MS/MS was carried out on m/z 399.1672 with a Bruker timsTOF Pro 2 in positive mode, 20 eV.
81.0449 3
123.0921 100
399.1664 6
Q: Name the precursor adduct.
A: [M+H]+
Q: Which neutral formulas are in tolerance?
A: C13H19F5N8O (-0.7 ppm), C18H24F2N4O2S (+2.8 ppm), C18H19FN8O2 (-4.0 ppm), C14H23N8O4P (+4.9 ppm), C21H29ClFO2P (+5.4 ppm); 126 CHNOPSFCl formulas within 10 ppm
Q: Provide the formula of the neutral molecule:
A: C18H24F2N4O2S
Q: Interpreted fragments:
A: 123.0921 C7H11N2+; 81.0449 C4H5N2+
Q: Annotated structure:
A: CCCn1cc(CN2CCCN(S(=O)(=O)c3cc(F)cc(F)c3)CC2)cn1
Q: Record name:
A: 1-(3,5-difluorobenzenesulfonyl)-4-[(1-propyl-1H-pyrazol-4-yl)methyl]-1,4-diazepane
